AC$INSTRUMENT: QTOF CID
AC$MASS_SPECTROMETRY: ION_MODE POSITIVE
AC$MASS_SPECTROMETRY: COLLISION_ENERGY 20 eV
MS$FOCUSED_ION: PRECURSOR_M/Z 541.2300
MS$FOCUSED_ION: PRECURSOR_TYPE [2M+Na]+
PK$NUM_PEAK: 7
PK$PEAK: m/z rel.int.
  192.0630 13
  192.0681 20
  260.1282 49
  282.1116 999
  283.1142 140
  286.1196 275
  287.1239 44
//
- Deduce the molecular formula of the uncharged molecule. C15H17NO3
- Write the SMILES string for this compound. C=C(C)CCOC(=O)C1CC(=O)Nc2ccccc21
- Which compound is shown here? 3-methylbut-3-en-1-yl 2-oxo-1,2,3,4-tetrahydroquinoline-4-carboxylate
